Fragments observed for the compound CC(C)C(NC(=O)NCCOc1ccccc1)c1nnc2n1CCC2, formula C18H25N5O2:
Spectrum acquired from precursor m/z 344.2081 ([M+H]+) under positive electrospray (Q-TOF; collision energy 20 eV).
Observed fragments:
m/z (Th)	rel_int
110.0721	0.27
164.1185	0.10
181.1456	1.00
207.1250	0.57
344.2086	0.62
Collision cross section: 178.3
